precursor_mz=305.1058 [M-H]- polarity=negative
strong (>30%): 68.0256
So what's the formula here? C14H15FN4O3
Write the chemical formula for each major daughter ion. 68.0256 C2H2N3-
Key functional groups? ester, amide, methoxy, benzene ring, aryl fluoride
Please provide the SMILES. COC(=O)C(NC(=O)C(C)n1cncn1)c1ccccc1F
Instrument: Bruker timsTOF Pro 2
Energy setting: 60 eV
Collision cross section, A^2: 169.2
